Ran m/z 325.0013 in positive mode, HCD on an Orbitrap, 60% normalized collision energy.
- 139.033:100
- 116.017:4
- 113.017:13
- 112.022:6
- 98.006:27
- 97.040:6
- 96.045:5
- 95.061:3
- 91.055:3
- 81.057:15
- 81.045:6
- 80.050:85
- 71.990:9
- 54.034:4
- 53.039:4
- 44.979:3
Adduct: [M+H]+
Formula: C13H13BrN2OS
Groups: thioether; benzene ring; pyrimidine; aryl bromide
Smiles: Cc1cc(Br)ccc1OCCSc1ncccn1
